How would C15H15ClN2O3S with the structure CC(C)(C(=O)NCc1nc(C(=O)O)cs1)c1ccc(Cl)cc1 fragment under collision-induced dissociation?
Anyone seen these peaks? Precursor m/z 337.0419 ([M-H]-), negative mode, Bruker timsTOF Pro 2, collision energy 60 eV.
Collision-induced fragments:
intense (over 30%): 70.9844 112.0105 [C4H4N2S-]
moderate (5 to 30%): 71.9919 111.0011 [C6H4Cl-] 111.0044 164.0292 223.0103 237.0028
CCS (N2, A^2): 179.5
